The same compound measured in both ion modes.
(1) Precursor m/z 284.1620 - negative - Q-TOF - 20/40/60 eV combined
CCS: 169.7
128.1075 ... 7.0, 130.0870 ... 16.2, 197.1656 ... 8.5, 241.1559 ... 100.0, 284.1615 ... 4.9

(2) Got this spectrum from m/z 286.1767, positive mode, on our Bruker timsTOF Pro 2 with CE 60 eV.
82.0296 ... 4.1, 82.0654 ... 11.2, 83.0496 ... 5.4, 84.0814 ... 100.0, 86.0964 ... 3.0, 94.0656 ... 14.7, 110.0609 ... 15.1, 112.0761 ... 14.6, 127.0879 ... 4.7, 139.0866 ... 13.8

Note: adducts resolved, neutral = 285.1693 from 284.1620 as [M-H]-, 285.1694 from 286.1767 as [M+H]+.
Formula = C13H23N3O4
Fragments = from the [M-H]- precursor, 241.1559 C12H21N2O3-, 197.1656 C11H21N2O-, 130.0870 C6H12NO2-, 128.1075 C7H14NO-
Smiles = C(C)(C)CC(NC(=O)C1CCCN(C(N)=O)C1)C(=O)O
